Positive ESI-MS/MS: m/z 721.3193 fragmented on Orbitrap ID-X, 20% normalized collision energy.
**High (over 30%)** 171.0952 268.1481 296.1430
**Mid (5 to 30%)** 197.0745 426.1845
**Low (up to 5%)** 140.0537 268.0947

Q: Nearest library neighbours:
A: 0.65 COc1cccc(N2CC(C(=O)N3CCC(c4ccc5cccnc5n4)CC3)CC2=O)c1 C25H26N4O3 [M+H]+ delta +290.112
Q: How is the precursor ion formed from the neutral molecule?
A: [M+H]+
Q: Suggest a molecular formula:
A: C37H48N6O5S2
Q: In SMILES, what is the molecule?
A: CC(C)c1nc(CN(C)C(=O)NC(C(=O)NC(Cc2ccccc2)CC(O)C(Cc2ccccc2)NC(=O)OCc2cncs2)C(C)C)cs1
Q: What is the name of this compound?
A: ritonavir
